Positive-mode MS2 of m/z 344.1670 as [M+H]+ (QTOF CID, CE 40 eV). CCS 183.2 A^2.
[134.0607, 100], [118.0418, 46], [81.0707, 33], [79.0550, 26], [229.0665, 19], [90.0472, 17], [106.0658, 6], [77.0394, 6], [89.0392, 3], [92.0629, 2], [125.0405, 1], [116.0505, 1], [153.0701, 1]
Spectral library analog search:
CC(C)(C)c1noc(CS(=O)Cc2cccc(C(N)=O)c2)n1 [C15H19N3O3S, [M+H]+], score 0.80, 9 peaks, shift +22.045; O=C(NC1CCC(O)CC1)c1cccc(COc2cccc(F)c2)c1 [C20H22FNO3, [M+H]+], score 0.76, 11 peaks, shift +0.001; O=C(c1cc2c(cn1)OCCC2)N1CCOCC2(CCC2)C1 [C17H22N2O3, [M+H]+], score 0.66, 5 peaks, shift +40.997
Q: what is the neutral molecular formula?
C20H22FNO3
Peak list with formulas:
229.0665 C14H10FO2+; 118.0418 C8H6O+; 81.0707 C6H9+
Structure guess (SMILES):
O=C(NC(CCO)C1CC1)c1cccc(COc2cccc(F)c2)c1
Putative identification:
N-(1-cyclopropyl-3-hydroxypropyl)-3-[(3-fluorophenoxy)methyl]benzamide
